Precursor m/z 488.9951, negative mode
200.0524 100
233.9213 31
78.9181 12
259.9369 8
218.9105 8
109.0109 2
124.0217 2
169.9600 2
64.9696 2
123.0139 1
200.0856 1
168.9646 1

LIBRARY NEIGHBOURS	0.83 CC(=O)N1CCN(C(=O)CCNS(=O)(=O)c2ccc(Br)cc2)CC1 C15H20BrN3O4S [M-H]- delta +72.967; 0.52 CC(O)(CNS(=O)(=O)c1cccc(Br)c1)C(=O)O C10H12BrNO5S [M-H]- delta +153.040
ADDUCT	[M-H]-
FORMULA	C21H19BrN2O3S2
SMILES	CC(NS(=O)(=O)c1ccc(Br)cc1)C(=O)Nc1ccccc1Sc1ccccc1
INSTRUMENT	Orbitrap ID-X
COLLISION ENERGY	NCE 45%
